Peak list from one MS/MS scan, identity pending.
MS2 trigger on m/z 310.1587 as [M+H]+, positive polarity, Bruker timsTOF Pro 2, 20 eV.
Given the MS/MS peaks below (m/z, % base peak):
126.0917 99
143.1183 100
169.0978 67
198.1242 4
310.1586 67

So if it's [M+H]+, the molecule itself is 310.1587 - 1.0073 = 309.1514 Da.
Elemental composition C15H23N3O2S (+1.1 ppm, RDBE 6), picked from 27 formulas within 10 ppm.
What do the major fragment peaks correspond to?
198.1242 C9H16N3O2+, loss of C6H8S
169.0978 C8H13N2O2+, loss of C7H11NS
143.1183 C7H15N2O+, loss of C8H9NOS
126.0917 C7H12NO+, loss of C8H12N2OS
With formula C15H23N3O2S, the structure that explains the spectrum is CC(CNC(=O)N1CCCC(CC(N)=O)C1)c1ccsc1.
